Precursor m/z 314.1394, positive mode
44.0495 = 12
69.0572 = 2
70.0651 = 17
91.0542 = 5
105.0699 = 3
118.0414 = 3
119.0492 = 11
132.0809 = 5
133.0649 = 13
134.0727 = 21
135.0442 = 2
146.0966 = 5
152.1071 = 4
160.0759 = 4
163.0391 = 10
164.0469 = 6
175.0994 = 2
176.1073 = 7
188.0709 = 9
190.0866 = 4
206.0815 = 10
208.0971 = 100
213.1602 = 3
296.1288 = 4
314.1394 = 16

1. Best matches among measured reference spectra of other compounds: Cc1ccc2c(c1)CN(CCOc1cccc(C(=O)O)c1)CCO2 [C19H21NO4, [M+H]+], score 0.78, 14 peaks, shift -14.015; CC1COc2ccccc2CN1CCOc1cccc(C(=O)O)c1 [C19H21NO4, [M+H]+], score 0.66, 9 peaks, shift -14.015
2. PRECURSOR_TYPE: [M+H]+
3. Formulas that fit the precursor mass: C15H20FNO5 (-1.4 ppm), C19H15N5 (-2.0 ppm), C18H19NO4 (+2.3 ppm), C16H21F2NOS (+3.0 ppm); 15 CHNOPSFCl formulas within 5 ppm
4. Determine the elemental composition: C18H19NO4
5. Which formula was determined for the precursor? C18H20NO4+
6. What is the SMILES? O=C(O)c1cccc(OCCN2CCOc3ccccc3C2)c1
7. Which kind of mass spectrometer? Orbitrap ID-X
8. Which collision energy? NCE 30%
